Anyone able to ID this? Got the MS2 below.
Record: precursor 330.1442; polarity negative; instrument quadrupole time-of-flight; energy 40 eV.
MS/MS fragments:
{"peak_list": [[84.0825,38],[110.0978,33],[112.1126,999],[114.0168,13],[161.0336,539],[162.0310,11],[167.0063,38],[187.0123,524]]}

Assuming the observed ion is [M-H]-, M is 330.1442 + 1.0073 = 331.1515 Da.
Of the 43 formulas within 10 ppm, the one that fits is C15H20F3N3O2 (+2.2 ppm, RDBE 6).
The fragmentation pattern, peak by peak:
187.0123 C7H2F3N2O-, loss of C8H17NO
167.0063 C7HF2N2O-, loss of C8H18FNO
161.0336 C6H4F3N2-, loss of C9H15NO2
112.1126 C7H14N-, loss of C8H5F3N2O2
110.0978 C7H12N-, loss of C8H7F3N2O2
84.0825 C5H10N-, loss of C10H9F3N2O2
For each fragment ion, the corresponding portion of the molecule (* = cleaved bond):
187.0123 *C(=O)Nc1cc(C(F)(F)F)ccn1
161.0336 *Nc1cc(C(F)(F)F)ccn1
Solution: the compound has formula C15H20F3N3O2 and SMILES CC(C)C1CN(C(=O)Nc2cc(C(F)(F)F)ccn2)CCCO1.
